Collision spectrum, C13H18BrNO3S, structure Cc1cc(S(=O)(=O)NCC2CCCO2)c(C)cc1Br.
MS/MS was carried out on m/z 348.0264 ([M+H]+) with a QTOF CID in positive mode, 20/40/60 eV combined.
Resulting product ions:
77.039	10	C6H5+
78.047	19
84.082	29	C5H10N+
85.066	9	C5H9O+
103.055	32	C8H7+
104.063	60	C8H8+
164.038	12	C5H10NO3S+
182.981	100	C8H8Br+
210.987	12
246.943	35	C8H8BrO2S+
263.970	25	C8H11BrNO2S+
348.027	28	C13H19BrNO3S+
Ion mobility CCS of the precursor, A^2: 169.1
